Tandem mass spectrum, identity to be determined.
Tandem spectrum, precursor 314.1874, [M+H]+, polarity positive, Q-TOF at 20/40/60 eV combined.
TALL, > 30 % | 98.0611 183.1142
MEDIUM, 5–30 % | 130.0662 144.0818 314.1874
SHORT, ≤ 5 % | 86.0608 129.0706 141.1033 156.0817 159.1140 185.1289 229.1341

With [M+H]+ as the ion type, we get M = 314.1874 - 1.0073 = 313.1801.
At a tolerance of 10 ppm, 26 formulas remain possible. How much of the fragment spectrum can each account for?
C15H24FN3O3 -0.1 ppm, 86%
C8H24FN9OS -2.3 ppm, 96%
C18H23N3O2 +3.5 ppm, 100%
C8H21F2N9O2 +4.8 ppm, 99%
C15H27N3O2S -7.3 ppm, 86%
Parsimony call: C18H23N3O2 (+3.5 ppm, RDBE 9) beats C8H21F2N9O2, which covers the fragments equally but needs more heteroatom kinds.
Product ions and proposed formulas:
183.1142 C9H15N2O2+, loss of C9H9N
156.0817 C11H10N+, loss of C7H14N2O2
144.0818 C10H10N+, loss of C8H14N2O2
130.0662 C9H8N+, loss of C9H16N2O2; indolylmethyl (quinolinium)
98.0611 C5H8NO+, loss of C13H16N2O
86.0608 C4H8NO+, loss of C14H16N2O
For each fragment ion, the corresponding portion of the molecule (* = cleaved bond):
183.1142 *C1COCCN1CC(=O)N1CCC1
156.0817 *CC(*)Cc1c[nH]c2ccccc12
144.0818 *C(*)Cc1c[nH]c2ccccc12
130.0662 *Cc1c[nH]c2ccccc12
The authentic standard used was 1-(azetidin-1-yl)-2-{3-[(1H-indol-3-yl)methyl]morpholin-4-yl}ethan-1-one, C18H23N3O2, SMILES O=C(CN1CCOCC1Cc1c[nH]c2ccccc12)N1CCC1.
